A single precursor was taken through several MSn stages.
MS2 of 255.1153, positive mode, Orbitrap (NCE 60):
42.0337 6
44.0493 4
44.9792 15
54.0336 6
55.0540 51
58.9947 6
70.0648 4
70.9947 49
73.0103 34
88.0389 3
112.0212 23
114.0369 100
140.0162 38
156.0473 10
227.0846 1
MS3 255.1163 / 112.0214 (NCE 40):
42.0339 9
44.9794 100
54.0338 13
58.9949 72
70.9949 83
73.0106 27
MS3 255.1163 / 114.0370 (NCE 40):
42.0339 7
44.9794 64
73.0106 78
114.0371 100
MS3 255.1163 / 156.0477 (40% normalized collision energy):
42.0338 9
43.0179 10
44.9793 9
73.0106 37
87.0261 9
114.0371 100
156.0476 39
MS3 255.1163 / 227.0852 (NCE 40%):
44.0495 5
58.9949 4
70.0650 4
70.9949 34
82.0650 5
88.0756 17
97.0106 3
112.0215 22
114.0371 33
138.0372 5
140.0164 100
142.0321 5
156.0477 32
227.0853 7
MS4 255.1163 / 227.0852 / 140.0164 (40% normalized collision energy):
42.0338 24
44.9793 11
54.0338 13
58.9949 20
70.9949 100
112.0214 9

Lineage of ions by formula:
C12H19N2O2S+, minus C7H13NO2 gives C5H6NS+
C12H19N2O2S+, minus C7H11NO2 gives C5H8NS+
C12H19N2O2S+, minus C2H4 gives C10H15N2O2S+, minus C4H9NO gives C6H6NOS+
Ionization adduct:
[M+H]+
Determine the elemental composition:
C12H18N2O2S
SMILES:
Cc1nc(C)c(C(=O)N(CCO)C2CCC2)s1
